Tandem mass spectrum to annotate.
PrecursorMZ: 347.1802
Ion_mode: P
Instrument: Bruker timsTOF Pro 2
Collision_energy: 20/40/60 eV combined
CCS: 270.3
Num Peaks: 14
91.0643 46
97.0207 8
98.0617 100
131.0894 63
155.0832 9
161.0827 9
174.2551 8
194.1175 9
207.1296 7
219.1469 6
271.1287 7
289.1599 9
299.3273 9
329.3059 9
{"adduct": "[M+H]+", "neutral_mass": "346.1715", "precursor_ion": "C19H27N2O2S+", "formula": "C19H26N2O2S", "groups": "amide, lactam, thioether, benzene ring", "smiles": "O=C(CSC1CCCc2ccccc21)NCCCN1CCCC1=O"}
